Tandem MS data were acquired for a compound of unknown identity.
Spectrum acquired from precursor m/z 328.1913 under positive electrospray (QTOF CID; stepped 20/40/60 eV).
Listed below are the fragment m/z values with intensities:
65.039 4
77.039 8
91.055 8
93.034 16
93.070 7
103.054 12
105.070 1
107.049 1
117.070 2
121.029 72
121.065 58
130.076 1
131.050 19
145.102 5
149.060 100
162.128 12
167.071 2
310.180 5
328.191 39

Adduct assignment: [M+H]+. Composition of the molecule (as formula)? C20H25NO3. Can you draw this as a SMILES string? CCOc1ccccc1C(=O)NCC(C)(CO)Cc1ccccc1.
